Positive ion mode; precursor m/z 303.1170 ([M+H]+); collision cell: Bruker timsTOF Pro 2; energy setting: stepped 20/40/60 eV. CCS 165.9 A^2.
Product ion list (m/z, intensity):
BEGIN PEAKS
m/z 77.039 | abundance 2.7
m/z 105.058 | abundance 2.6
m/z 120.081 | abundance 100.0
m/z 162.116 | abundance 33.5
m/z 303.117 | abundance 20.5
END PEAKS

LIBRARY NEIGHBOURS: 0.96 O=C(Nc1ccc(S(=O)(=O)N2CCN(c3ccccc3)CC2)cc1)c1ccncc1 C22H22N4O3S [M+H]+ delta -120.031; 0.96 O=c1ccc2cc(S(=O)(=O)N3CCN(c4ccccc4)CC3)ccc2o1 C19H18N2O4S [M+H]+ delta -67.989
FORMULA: C16H18N2O2S
PRECURSOR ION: C16H19N2O2S+
GROUPS: aniline nitrogen; sulfonamide; benzene ring; piperazine
SMILES: O=S(=O)(c1ccccc1)N1CCN(c2ccccc2)CC1
